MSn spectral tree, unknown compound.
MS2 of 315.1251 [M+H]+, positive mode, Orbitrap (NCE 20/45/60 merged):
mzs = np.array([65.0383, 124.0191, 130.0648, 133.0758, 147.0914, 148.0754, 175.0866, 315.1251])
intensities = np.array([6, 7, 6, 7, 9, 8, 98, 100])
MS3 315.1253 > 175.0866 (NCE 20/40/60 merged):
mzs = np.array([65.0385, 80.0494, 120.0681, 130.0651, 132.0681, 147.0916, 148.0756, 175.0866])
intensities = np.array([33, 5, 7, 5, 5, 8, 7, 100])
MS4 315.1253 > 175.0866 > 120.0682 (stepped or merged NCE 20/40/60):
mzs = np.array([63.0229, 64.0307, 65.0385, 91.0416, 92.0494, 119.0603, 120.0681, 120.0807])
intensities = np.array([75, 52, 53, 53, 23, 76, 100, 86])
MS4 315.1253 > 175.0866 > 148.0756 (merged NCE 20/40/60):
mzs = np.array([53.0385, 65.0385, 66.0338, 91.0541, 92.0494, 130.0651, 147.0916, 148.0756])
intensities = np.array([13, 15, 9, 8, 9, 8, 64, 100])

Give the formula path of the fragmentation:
C16H16FN4O2+ -(C6H5FN2O)-> C10H11N2O+ -(C3H3O)-> C7H8N2+
C16H16FN4O2+ -(C6H5FN2O)-> C10H11N2O+ -(CHN)-> C9H10NO+
1. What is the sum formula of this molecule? C16H15FN4O2
2. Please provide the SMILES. O=C(NCc1cncc(N2CCCC2=O)c1)c1cncc(F)c1
3. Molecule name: 5-fluoro-N-{[5-(2-oxopyrrolidin-1-yl)pyridin-3-yl]methyl}pyridine-3-carboxamide
